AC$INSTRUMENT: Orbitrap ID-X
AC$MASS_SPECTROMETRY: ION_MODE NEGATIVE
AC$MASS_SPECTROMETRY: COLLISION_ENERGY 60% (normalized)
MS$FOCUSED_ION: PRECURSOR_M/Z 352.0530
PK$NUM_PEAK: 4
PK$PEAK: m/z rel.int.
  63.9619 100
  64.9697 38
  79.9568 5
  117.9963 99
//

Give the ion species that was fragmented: [M-H]-. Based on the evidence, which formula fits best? C15H16ClN3O3S. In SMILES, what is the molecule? Cc1ccc(Cl)cc1NC(=O)c1c2c(nn1C)CCS(=O)(=O)C2.
